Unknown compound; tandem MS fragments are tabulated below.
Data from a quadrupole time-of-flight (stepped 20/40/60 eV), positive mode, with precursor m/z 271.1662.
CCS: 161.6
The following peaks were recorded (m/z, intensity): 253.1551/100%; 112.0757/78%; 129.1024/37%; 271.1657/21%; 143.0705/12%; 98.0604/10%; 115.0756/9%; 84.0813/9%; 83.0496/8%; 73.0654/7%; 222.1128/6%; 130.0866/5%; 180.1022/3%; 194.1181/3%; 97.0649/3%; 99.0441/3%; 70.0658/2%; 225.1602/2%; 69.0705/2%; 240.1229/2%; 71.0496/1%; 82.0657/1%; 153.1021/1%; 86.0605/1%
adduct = [M+H]+
neutral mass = 270.1580
precursor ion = C13H23N2O4+
fragments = 253.1551 C13H21N2O3+; 143.0705 C7H11O3+; 129.1024 C6H13N2O+; 112.0757 C6H10NO+; 98.0604 C5H8NO+
neutral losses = H2O (water) to 253.1551
diagnostic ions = 84.0813 = tetrahydropyridinium (piperidine type)
formula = C13H22N2O4
rdbe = 4
groups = carboxylic acid; amide; lactam
smiles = CN1CC(NC(=O)CC(C)(C)CC(=O)O)CCC1=O
name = 3,3-dimethyl-4-[(1-methyl-6-oxopiperidin-3-yl)carbamoyl]butanoic acid
